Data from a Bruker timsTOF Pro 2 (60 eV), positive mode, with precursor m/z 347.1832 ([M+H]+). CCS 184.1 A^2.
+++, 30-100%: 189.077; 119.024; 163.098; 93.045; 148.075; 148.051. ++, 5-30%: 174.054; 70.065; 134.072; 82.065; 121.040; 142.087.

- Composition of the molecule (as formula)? C16H22N6O3
- SMILES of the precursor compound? COC(=O)N1CCCC(NC(=O)Nc2cnc3c(c2)c(C)nn3C)C1
